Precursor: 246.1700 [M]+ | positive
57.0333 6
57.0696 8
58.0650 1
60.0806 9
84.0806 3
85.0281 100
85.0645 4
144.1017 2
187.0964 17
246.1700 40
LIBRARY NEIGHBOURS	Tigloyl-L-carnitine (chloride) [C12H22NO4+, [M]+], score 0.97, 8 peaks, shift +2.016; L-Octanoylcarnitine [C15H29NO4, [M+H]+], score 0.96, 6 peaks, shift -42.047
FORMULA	C12H24NO4+
FRAGMENTS	187.0964 C9H15O4+; 85.0645 C5H9O+; 85.0281 C4H5O2+; 60.0806 C3H10N+; 57.0696 C4H9+; 57.0333 C3H5O+
DIAGNOSTIC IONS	85.0281 = acylcarnitine marker, 60.0806 = protonated trimethylamine, 57.0696 = butyl cation
NP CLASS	Fatty acids > Fatty esters > Fatty acyl carnitines
SMILES	C[N+](C)(C)CC(CC(=O)O)OC(=O)CC(C)C
NAME	isovaleryl-l-carnitine
REPORTED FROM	Panax ginseng
INSTRUMENT	Orbitrap ID-X, MSn scans merged into one pseudo-MS2
COLLISION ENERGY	stepped or merged NCE 20/30/40/60
